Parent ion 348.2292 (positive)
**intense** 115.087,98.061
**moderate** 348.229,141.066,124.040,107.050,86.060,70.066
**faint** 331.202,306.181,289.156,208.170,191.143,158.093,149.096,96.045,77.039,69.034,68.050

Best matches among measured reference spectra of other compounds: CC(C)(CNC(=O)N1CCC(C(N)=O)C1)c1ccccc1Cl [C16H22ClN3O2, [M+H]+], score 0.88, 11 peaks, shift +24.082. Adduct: [M+H]+. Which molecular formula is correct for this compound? C19H29N3O3. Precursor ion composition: C19H30N3O3+. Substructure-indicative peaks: 107.050 = hydroxybenzyl, 70.066 = pyrrolinium (proline/pyrrolidine immonium). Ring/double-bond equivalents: 7. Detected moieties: amide; urea; benzene ring; pyrrolidine. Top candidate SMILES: CC(CCc1ccc(OC(C)C)cc1)NC(=O)N1CCC(C(N)=O)C1. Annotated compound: N1-{4-[4-(propan-2-yloxy)phenyl]butan-2-yl}pyrrolidine-1,3-dicarboxamide. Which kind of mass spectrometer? Bruker timsTOF Pro 2. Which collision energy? 20/40/60 eV combined. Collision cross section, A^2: 183.1.
